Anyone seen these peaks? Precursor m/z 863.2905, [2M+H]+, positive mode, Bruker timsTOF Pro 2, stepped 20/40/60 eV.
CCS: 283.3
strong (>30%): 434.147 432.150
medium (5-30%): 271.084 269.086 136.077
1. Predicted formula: C22H23ClFN3O3
2. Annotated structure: COc1ccccc1N1CCC(N2CCN(C(=O)c3c(F)cccc3Cl)CC2)C1=O
